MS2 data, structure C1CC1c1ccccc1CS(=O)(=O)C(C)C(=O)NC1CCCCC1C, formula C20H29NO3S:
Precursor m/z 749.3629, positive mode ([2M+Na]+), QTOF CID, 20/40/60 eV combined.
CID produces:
strong: 386.1763 [C20H29NNaO3S+]
medium: 131.0857 [C10H11+]
weak: 322.2142
CCS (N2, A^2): 278.6
